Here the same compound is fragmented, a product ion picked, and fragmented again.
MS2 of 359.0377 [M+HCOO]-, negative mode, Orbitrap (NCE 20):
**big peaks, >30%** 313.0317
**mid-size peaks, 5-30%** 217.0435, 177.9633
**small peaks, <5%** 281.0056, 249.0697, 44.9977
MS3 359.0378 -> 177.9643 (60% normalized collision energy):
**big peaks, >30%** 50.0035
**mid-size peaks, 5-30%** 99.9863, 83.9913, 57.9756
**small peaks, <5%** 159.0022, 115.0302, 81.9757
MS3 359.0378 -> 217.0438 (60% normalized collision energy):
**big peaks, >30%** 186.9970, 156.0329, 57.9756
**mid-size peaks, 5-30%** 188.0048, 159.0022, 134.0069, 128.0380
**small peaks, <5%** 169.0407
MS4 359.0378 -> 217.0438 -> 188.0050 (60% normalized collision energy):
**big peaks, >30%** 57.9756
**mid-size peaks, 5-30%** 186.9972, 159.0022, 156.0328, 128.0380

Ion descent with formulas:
C13H15N2O6S2- -(C9H11NO3)-> C4H4NO3S2-
Which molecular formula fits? C12H14N2O4S2
Proposed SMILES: C(C)N(c1cccc(O)c1)S(=O)(=O)c1csnc1OC
